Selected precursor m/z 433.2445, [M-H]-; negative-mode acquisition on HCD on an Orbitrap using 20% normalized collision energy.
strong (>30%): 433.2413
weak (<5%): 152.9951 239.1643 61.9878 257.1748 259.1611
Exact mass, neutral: 434.2516
Possible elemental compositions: C17H34F4N4O4 (+0.4 ppm), C21H38O9 (+0.4 ppm), C20H36F2N4O2S (-2.1 ppm), C18H30F4N8 (-2.7 ppm), C28H32F2N2 (-3.6 ppm); 42 CHNOPSFCl formulas within 5 ppm
What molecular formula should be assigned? C21H38O9
Anyone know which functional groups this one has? carboxylic acid; ketone; alcohol; methoxy; glycoside
SMILES: COCC1OC(OC(CCCCCC(C)=O)CCCCCC(=O)O)C(O)C(O)C1O
